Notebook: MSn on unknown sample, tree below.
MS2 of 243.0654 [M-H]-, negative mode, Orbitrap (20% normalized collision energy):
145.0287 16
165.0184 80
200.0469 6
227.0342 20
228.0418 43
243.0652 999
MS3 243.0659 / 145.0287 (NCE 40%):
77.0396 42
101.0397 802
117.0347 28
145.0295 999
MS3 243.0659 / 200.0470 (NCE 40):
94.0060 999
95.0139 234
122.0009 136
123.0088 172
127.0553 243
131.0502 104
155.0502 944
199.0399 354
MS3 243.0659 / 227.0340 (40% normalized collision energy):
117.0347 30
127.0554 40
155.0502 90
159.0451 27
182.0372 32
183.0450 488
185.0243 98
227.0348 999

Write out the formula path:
C14H11O4-, minus C2H3O gives C12H8O3-
C14H11O4-, minus CH4 gives C13H7O4-
FORMULA	C14H12O4
CLASS	Benzene and substituted derivatives
NAME	Cotoin
SMILES	O(C)c1cc(O)c(C(=O)c2ccccc2)c(O)c1
REPORTED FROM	Garcinia virgata
